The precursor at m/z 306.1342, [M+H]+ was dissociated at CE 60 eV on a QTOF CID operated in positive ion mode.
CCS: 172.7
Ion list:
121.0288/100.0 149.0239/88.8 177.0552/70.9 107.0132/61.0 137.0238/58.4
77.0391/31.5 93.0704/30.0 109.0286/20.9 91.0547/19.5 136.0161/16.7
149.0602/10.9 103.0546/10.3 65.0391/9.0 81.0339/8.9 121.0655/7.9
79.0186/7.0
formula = C16H19NO5
smiles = C1COc2ccc(C(=O)N3CCCC3CC(=O)O)cc2OC1
name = 2-[1-(3,4-dihydro-2H-1,5-benzodioxepine-7-carbonyl)pyrrolidin-2-yl]acetic acid
